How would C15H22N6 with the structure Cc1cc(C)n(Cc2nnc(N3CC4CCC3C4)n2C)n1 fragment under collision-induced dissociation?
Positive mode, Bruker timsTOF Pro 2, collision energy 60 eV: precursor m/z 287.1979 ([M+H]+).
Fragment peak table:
> 77.039 [97]
> 79.055 [178]
> 81.071 [140]
> 82.067 [120]
> 99.067 [229]
> 109.077 [999]
> 111.067 [209]
> 151.099 [85]
